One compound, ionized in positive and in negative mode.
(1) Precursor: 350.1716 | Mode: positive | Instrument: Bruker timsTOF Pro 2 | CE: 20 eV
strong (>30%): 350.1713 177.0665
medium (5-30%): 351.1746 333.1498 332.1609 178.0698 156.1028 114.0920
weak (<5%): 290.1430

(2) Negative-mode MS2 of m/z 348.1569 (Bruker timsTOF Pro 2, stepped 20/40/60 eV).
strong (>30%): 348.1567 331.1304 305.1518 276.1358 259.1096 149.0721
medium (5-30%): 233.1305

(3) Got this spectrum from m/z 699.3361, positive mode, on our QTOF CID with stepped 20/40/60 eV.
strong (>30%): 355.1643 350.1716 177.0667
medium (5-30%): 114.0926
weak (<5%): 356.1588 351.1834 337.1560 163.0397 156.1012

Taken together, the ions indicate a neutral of 349.1643 from 350.1716 as [M+H]+; 349.1642 from 348.1569 as [M-H]-; 349.1644 from 699.3361 as [2M+H]+.
FORMULA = C17H23N3O5
FRAGMENTS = from the [M+H]+ precursor, 333.1498 C17H21N2O5+, 332.1609 C17H22N3O4+, 177.0665 C9H9N2O2+, 156.1028 C8H14NO2+, 114.0920 C6H12NO+
SMILES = NC(=O)NCc1ccc(C(=O)N(CCC(=O)O)CC2CCCO2)cc1
